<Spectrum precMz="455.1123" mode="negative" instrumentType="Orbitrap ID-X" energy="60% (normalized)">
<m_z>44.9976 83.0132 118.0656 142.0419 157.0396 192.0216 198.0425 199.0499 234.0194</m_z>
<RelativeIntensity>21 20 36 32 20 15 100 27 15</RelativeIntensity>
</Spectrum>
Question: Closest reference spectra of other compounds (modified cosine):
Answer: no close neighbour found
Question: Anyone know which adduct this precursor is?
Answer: [M+HCOO]-
Question: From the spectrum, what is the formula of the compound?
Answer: C21H19ClN4O3
Question: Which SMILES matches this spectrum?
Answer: CC(=O)Nc1cccc(C(C)=NNC(=O)c2c(-c3ccccc3Cl)noc2C)c1
